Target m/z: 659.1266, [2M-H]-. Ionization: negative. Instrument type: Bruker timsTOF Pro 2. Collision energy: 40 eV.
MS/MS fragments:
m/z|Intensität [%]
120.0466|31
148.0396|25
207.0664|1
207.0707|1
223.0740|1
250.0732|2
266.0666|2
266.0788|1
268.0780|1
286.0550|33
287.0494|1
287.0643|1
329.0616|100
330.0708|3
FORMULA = C16H14N2O4S
SMILES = CS(=O)(=O)c1ccc(-c2noc(Cc3cccc(O)c3)n2)cc1
